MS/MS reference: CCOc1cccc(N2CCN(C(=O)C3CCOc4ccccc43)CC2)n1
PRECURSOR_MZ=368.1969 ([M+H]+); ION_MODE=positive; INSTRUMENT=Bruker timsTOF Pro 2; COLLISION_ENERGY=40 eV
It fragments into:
79.0551; I=2 | 103.0548; I=2 | 105.0705; I=33 | 133.0655; I=100 | 137.0716; I=21 | 165.1029; I=11 | 180.1140; I=6 | 208.1452; I=20
Collision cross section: 184.8
